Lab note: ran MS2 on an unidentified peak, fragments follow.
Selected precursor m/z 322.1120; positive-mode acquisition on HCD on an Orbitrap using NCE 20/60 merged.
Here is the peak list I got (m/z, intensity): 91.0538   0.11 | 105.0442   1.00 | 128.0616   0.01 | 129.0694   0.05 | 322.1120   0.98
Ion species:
[M+H]+
Composition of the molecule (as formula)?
C17H15N5S
SMILES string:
c1ccc(CCCc2nn3c(-c4cccnc4)nnc3s2)cc1
